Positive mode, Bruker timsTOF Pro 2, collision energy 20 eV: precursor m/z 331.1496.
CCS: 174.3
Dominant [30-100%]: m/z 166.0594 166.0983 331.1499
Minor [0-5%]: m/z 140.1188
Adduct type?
[M+H]+
Formula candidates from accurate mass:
C10H27ClN6S2 (-1.2 ppm), C13H17F3N6O (+2.2 ppm), C11H22N8S2 (+4.4 ppm), C13H27ClO7 (-6.7 ppm), C9H24Cl2N8O (-8.1 ppm); 56 CHNOPSFCl formulas within 10 ppm
What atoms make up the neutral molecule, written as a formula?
C13H17F3N6O
Note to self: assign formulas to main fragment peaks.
166.0983 C8H12N3O+; 166.0594 C5H7F3N3+; 140.1188 C7H14N3+
Please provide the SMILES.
c1(NC(=O)Nc2ccn(CC(F)(F)F)n2)cc(CCC)nn1C
